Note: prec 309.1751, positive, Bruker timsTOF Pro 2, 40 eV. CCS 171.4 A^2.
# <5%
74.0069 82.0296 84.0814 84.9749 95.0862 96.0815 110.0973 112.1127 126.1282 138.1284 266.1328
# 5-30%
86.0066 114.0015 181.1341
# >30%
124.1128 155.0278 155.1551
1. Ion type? [M+H]+
2. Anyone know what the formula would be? C15H24N4OS
3. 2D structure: CNc1snc(C)c1C(=O)N1CCCC1C1CCCN1C
4. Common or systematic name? N,3-dimethyl-4-{1'-methyl-[2,2'-bipyrrolidine]-1-carbonyl}-1,2-thiazol-5-amine
